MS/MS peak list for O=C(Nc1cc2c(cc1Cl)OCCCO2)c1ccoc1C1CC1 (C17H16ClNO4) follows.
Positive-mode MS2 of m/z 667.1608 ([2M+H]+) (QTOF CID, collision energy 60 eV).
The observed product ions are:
334.0845 66
164.0716 32
135.0436 100
81.0693 22
Ion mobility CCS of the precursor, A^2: 236.4
